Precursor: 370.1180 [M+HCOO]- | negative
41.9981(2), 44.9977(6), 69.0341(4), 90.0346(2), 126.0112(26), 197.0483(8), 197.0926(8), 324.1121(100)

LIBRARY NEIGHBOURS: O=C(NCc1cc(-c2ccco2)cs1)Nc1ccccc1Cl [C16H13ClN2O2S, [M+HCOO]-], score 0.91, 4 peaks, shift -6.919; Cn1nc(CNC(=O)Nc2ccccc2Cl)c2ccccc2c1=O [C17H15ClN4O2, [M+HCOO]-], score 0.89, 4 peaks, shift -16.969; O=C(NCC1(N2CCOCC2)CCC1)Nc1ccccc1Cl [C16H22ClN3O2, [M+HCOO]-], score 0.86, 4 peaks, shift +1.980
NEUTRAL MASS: 325.1193
CANDIDATE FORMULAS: C8H19F4N5O2S (+0.7 ppm), C12H23NO7S (+0.8 ppm), C15H20ClN3O3 (+1.5 ppm), C9H21ClN7O2P (+4.6 ppm); 21 CHNOPSFCl formulas within 5 ppm
FORMULA: C15H20ClN3O3
PRECURSOR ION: C16H21ClN3O5-
SMILES: CC(C(=O)Nc1ccccc1Cl)N1CCC(O)(C(N)=O)CC1
INSTRUMENT: Orbitrap ID-X
COLLISION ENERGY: merged NCE 15/20/60
